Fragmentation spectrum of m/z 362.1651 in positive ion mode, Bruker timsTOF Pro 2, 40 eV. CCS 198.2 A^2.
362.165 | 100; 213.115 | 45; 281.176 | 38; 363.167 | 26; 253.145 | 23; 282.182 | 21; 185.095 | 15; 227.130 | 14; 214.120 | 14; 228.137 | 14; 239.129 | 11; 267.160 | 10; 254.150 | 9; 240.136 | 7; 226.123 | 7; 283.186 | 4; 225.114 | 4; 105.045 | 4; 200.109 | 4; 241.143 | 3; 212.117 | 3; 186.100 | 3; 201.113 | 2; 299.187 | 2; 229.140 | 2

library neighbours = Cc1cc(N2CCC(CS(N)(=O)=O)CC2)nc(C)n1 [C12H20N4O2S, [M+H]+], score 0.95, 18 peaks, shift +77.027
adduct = [M+H]+
candidate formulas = C12H26F3N5S2 (-1.0 ppm), C17H23N5O2S (+1.6 ppm), C15H25FN3O4P (+3.2 ppm), C14H22ClF2N7 (-4.2 ppm); 68 CHNOPSFCl formulas within 10 ppm
formula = C17H23N5O2S
groups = sulfonamide, pyridine, piperidine, pyrimidine
smiles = CCc1cc(N2CCC(CS(N)(=O)=O)CC2)nc(-c2ccncc2)n1
